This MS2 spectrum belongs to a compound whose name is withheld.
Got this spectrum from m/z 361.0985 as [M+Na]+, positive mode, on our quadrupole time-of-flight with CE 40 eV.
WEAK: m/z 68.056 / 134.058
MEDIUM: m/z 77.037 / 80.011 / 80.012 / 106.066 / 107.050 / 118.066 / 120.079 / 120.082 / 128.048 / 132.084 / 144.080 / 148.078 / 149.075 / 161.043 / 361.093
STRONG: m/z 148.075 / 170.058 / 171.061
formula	C19H18N2O2S
smiles	Cc1ccc(-c2csc(=O)n2CC(=O)N(C)c2ccccc2)cc1
